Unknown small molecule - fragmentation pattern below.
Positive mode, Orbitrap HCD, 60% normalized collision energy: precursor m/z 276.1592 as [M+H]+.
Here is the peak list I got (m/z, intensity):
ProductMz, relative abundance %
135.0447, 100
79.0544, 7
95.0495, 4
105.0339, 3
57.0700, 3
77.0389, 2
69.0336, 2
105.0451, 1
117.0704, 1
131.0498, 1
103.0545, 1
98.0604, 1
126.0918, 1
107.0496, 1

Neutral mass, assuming [M+H]+: 276.1592 - 1.0073 = 275.1519 Da.
Got 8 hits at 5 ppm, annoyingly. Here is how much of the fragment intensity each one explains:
C16H21NO3 -0.8 ppm, 98%
C11H22ClN5O +2.3 ppm, 93%
C9H21N7OS -3.3 ppm, 94%
C13H22FNO4 -5.0 ppm, 93%
Formula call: C16H21NO3 | -0.8 ppm | RDBE 7
Annotated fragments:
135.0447 C8H7O2+, loss of C8H15NO; methylenedioxybenzyl or methoxybenzoyl
95.0495 C6H7O+, loss of C10H15NO2
79.0544 C6H7+, loss of C10H15NO3
Suggested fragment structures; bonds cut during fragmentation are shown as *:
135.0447 *Cc1ccc2c(c1)OCO2
What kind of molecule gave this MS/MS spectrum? Organoheterocyclic compounds / Benzodioxoles
Name: 4,5-Dihydropiperlonguminine; Formula: C16H21NO3; SMILES: O=C(C=CCCc1ccc2c(c1)OCO2)NCC(C)C
Chiral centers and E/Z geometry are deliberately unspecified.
